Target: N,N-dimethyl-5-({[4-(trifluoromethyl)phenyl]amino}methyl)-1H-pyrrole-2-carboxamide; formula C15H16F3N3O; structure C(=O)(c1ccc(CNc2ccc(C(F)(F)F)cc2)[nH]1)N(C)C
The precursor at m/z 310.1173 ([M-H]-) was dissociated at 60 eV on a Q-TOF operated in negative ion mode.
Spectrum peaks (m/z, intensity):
MZ,Relative
160.038,100.0
100.019,91.7
120.025,40.9
140.031,30.9
120.028,14.3
Ion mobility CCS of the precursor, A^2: 174.3
